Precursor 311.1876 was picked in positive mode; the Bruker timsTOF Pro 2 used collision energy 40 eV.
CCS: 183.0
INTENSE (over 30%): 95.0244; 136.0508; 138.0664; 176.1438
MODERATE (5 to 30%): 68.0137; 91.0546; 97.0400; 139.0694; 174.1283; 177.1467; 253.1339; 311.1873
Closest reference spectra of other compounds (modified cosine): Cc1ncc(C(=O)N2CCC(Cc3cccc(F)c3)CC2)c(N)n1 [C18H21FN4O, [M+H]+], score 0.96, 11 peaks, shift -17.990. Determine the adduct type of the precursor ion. [M+H]+. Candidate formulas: C18H22N4O (+3.1 ppm), C10H26N6O3S (+5.2 ppm), C17H26O5 (+7.4 ppm); 22 CHNOPSFCl formulas within 10 ppm. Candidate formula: C18H22N4O. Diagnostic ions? 91.0546 = benzyl/tropylium. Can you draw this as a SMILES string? Cc1ncc(C(=O)N2CCC(Cc3ccccc3)CC2)c(N)n1.
